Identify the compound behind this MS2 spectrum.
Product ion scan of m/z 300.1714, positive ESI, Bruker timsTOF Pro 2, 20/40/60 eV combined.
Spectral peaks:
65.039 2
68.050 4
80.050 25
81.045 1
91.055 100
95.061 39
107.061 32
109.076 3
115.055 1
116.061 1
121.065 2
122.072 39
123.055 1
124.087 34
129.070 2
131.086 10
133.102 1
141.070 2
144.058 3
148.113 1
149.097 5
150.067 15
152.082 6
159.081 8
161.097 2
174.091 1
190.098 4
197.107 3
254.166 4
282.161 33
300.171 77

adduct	[M+H]+
formula	C17H21N3O2
groups	amide; alcohol; benzene ring; pyrazole
smiles	CC(O)(CCc1ccccc1)C(=O)N1CCc2[nH]ncc2C1
